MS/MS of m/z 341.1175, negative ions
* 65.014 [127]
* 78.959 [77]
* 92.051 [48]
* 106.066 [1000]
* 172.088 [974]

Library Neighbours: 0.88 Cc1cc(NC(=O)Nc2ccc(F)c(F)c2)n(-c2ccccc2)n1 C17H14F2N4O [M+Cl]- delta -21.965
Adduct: [M+Cl]-
Formula: C18H18N4O
Fragments: 172.088 C10H10N3-, 106.066 C7H8N-, 92.051 C6H6N-
Smiles: Cc1ccc(NC(=O)Nc2cc(C)nn2-c2ccccc2)cc1
Name: N-(4-methylphenyl)-N'-(3-methyl-1-phenyl-1H-pyrazol-5-yl)urea
Instrument: Orbitrap ID-X
Collision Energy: NCE 60%
